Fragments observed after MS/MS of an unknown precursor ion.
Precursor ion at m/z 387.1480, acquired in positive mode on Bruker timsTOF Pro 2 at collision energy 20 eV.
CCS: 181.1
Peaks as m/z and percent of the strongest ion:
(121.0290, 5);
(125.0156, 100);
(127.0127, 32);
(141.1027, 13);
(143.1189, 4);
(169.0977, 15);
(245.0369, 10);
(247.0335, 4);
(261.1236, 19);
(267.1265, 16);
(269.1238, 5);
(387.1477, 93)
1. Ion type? [M+H]+
2. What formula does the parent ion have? C21H24ClN2O3+
3. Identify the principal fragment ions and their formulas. 261.1236 C14H17N2O3+, 245.0369 C14H10ClO2+, 169.0977 C8H13N2O2+, 143.1189 C7H15N2O+, 141.1027 C7H13N2O+, 125.0156 C7H6Cl+, 121.0290 C7H5O2+
4. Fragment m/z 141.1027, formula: C7H13N2O+
5. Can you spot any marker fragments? 125.0156 = chlorobenzyl
6. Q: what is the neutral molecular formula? C21H23ClN2O3
7. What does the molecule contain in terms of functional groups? amide; tertiary amine; benzene ring; morpholine; pyrrolidine; aryl chloride
8. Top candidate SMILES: CN1CCOC2CN(C(=O)c3ccccc3OCc3ccc(Cl)cc3)CC21
